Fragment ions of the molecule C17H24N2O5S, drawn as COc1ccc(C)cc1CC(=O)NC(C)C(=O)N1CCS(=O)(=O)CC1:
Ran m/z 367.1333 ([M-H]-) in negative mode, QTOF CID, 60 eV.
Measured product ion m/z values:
Mass: 126.022,121.042,144.056,171.057,113.037,113.014,141.049,120.059,282.966
RA: 1.00,0.33,0.21,0.14,0.14,0.13,0.12,0.10,0.03
